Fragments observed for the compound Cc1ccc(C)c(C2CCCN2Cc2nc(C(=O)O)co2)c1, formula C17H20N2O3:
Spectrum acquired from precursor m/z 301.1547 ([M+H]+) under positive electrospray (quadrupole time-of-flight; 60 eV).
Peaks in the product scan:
ABUNDANT, > 30 %	91.055 105.070 119.086 129.070 144.093
LESS ABUNDANT, 5–30 %	96.009 103.055 115.055 116.062 117.070 128.063 131.086 141.071 142.078 143.086 159.118
CCS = 173.0
